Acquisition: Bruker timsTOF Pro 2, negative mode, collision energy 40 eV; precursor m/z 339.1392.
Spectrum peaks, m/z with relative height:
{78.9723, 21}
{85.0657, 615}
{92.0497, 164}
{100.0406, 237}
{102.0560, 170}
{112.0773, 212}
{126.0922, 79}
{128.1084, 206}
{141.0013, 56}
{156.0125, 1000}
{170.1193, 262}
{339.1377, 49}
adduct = [M-H]-
neutral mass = 340.1457
formula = C16H24N2O4S
smiles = CCC1(C)COCCN1C(=O)CCNS(=O)(=O)c1ccccc1
